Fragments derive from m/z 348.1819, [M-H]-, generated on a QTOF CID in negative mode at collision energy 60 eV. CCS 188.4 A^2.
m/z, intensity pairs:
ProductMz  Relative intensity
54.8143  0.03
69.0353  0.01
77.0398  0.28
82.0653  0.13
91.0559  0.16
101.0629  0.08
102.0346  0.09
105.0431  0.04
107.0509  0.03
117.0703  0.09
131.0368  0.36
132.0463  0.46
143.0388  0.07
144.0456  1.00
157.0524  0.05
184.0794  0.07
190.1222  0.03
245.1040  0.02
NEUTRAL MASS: 349.1889
PRECURSOR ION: C19H26NO5-
FRAGMENTS: 144.0456 C9H6NO-, 132.0463 C8H6NO-, 77.0398 C6H5-
FORMULA: C19H27NO5
RDBE: 7
GROUPS: carboxylic acid, amide, benzene ring
NAME: (2R)-4-methyl-2-({2-[(oxan-4-yloxy)methyl]phenyl}formamido)pentanoic acid
SMILES: c1cccc(COC2CCOCC2)c1C(=O)NC(CC(C)C)C(=O)O
